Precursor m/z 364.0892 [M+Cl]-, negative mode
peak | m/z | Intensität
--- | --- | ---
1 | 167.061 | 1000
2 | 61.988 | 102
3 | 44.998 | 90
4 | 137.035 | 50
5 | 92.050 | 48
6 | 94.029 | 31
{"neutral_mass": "329.1198", "formula": "C17H19N3O2S", "fragments": "94.029 C5H4NO-", "groups": "amide; thioether; pyridine", "smiles": "C1SCCC1Oc1ccc(C(=O)NCCc2ccncc2)cn1", "instrument": "Orbitrap ID-X", "collision_energy": "NCE 60"}
